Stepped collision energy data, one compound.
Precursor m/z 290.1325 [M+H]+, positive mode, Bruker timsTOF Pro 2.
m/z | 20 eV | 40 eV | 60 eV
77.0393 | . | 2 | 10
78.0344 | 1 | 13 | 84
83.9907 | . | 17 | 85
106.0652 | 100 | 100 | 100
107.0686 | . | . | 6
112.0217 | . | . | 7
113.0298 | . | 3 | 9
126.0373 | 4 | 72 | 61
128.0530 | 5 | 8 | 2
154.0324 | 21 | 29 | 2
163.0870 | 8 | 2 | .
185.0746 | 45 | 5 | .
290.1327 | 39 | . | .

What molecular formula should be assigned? C15H19N3OS. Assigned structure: CC(C)c1ncc(C(=O)N(C)C(C)c2ccccn2)s1.
